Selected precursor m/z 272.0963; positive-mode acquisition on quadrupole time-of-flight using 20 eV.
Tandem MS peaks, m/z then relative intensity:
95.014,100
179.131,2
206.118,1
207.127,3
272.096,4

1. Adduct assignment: [M+H]+
2. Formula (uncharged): C12H17NO4S
3. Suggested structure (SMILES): CCCN(C(=O)c1ccoc1)C1CCS(=O)(=O)C1
